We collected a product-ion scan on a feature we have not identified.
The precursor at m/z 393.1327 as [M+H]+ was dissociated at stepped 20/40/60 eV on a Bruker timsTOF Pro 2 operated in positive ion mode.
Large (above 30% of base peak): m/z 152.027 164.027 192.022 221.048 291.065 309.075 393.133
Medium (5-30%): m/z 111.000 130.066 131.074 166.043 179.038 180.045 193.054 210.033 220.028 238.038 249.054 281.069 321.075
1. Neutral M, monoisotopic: 392.1251
2. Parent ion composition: C18H22ClN4O4+
3. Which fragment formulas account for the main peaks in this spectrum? 321.075 C14H14ClN4O3+; 309.075 C13H14ClN4O3+; 291.065 C13H12ClN4O2+; 220.028 C10H7ClN3O+; 111.000 C6H4Cl+
4. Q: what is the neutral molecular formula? C18H21ClN4O4
5. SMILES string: Cc1c(C(=O)N(CCC(=O)O)C2CCOCC2)nnn1-c1ccccc1Cl
